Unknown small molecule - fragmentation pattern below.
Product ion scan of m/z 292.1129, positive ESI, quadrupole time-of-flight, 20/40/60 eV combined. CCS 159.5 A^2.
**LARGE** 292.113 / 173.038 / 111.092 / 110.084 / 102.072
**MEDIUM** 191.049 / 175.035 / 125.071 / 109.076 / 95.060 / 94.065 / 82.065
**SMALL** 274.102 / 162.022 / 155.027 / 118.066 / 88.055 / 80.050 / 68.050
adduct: [M+H]+
neutral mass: 291.1053
formula: C11H18FN3O3S
groups: alcohol, sulfonamide, pyrrolidine, pyrazole
name: [(2S,4S)-4-fluoro-1-[(1,3,5-trimethyl-1H-pyrazol-4-yl)sulfonyl]pyrrolidin-2-yl]methanol
smiles: Cc1nn(C)c(C)c1S(=O)(=O)N1CC(F)CC1CO
